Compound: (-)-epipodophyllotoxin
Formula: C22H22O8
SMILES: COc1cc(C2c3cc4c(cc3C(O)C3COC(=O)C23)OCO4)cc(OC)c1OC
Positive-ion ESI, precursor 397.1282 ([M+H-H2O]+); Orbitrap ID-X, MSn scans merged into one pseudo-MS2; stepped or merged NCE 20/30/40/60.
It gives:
115.0540 234 C9H7+
224.0467 207 C14H8O3+
229.0496 313 C13H9O4+
239.0700 251 C15H11O3+
267.0650 299 C16H11O4+
282.0889 592 C17H14O4+
313.1075 465 C18H17O5+
397.1281 999 C22H21O7+
